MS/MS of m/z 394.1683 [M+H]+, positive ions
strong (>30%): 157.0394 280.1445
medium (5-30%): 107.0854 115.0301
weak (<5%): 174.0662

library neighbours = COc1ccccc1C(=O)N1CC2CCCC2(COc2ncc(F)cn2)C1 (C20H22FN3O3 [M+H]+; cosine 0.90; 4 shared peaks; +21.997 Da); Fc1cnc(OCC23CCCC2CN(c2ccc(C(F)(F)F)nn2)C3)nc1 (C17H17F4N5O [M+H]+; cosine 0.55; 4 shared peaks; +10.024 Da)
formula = C21H20FN5O2
fragments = 280.1445 C17H18N3O+; 157.0394 C9H5N2O+; 115.0301 C4H4FN2O+; 107.0854 C8H11+
groups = amide, benzene ring, pyrrolidine, pyrimidine, aryl fluoride
smiles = c1nc(OCC23CCCC2CN(C(=O)c2ccc4nccnc4c2)C3)ncc1F
instrument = Orbitrap ID-X
collision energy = NCE 30%
